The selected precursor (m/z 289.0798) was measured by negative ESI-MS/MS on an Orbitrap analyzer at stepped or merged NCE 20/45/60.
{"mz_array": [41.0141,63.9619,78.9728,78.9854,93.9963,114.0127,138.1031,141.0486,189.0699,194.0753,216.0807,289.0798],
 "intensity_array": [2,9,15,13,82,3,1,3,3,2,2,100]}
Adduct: [M-H]-
Formula: C10H18N4O2S2
Smiles: O=S(C)(=O)NCC1CCCCN1c1nc(C)ns1
